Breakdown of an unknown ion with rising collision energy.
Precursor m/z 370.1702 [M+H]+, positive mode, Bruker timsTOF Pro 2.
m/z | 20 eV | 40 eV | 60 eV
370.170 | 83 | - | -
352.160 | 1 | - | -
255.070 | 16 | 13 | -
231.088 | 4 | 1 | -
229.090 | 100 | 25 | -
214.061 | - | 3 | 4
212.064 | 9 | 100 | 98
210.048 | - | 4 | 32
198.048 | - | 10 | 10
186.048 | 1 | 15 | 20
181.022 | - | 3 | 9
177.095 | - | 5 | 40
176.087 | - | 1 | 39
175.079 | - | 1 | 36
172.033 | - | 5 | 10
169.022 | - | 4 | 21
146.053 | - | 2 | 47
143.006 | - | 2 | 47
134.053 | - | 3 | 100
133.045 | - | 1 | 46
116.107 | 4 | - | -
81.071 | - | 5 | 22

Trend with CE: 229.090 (C11H15ClFN2+) dominant early, 134.053 (C9H7F+) dominant late.
- Elemental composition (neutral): C18H25ClFN3O2
- Putative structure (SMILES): CN1CCC(NC(=O)NCC2CCC(O)C2)C1c1ccc(Cl)c(F)c1
